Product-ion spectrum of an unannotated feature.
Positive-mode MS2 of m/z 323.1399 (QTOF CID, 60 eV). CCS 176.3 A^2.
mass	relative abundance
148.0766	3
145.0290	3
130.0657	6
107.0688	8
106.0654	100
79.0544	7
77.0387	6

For [M+H]+ the neutral molecule weighs 323.1399 - 1.0073 = 322.1326.
My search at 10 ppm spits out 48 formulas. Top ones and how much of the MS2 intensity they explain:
C12H18N8OS +0.6 ppm, 100%
C16H19FN2O4 -0.8 ppm, 100%
C19H18N2O3 +2.7 ppm, 100%
C14H19ClN6O +5.4 ppm, 100%
C13H19N6O2P +5.9 ppm, 100%
Result: C19H18N2O3 (+2.7 ppm, RDBE 12). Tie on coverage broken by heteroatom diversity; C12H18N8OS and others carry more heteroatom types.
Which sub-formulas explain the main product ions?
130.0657 C9H8N+, loss of C10H11NO3
106.0654 C7H8N+, loss of C12H11NO3
79.0544 C6H7+, loss of C13H12N2O3
77.0387 C6H5+, loss of C13H14N2O3; phenyl
Conclusion: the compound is CC(=O)Nc1ccccc1CN(C)C(=O)c1cc2ccccc2o1, formula C19H18N2O3.
